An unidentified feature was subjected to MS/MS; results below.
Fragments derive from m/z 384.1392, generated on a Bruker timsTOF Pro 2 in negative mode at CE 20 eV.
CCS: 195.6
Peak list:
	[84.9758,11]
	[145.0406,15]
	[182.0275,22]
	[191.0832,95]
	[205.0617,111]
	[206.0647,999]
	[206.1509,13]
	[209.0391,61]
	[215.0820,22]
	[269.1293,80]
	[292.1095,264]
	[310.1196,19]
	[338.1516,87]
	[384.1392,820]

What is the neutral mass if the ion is [M-H]-? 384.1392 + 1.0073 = 385.1465 Da.
103 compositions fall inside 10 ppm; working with C20H23N3O3S (+1.2 ppm; RDBE 11).
Here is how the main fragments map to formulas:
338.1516 C19H20N3O3-, loss of CH2S
292.1095 C17H14N3O2-, loss of C3H8OS
209.0391 C9H9N2O2S-, loss of C11H13NO
206.0647 C11H12NOS-, loss of C9H10N2O2
205.0617 C10H9N2O3-, loss of C10H13NS
191.0832 C10H11N2O2-, loss of C10H11NOS
Which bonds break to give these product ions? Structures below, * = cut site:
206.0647 *SCC(*)C(=O)Nc1ccc(C)c(C)c1
Taken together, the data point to N-(3,4-dimethylphenyl)-3-(2-ethoxypyridine-3-carbonyl)-1,3-thiazolidine-4-carboxamide (C20H23N3O3S; CCOc1ncccc1C(=O)N1CSCC1C(=O)Nc1ccc(C)c(C)c1).
